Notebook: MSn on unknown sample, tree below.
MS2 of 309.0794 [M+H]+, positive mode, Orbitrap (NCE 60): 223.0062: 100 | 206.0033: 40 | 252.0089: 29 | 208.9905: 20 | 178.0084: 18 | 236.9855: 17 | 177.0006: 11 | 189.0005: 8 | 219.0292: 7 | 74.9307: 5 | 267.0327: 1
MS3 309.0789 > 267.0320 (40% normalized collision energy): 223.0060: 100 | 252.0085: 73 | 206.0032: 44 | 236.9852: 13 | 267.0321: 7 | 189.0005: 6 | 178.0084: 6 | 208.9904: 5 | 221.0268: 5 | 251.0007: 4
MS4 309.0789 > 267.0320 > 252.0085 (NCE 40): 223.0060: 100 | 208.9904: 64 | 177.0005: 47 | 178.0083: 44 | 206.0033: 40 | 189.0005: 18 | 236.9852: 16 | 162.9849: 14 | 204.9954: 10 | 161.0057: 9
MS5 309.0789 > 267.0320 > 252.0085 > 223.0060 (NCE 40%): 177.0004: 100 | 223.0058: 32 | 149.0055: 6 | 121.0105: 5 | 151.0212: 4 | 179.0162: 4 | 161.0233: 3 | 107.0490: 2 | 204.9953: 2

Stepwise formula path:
C15H17O5S+ -(C3H6)-> C12H11O5S+ -(CH3)-> C11H8O5S+ -(CHO)-> C10H7O4S+
Q: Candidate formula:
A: C15H16O5S
Q: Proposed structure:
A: COc1ccc2cc(C(=O)OC(C)C)sc(=O)c2c1OC
